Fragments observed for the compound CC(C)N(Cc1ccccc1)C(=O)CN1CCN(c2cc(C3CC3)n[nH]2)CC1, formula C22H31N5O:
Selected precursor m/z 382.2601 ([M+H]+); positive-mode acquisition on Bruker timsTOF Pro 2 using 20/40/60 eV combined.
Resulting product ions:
205.146=100 382.262=85 190.122=43 175.099=11 162.103=10 150.104=9 124.088=6 134.073=4 82.067=2 177.115=2 148.088=2 174.104=2
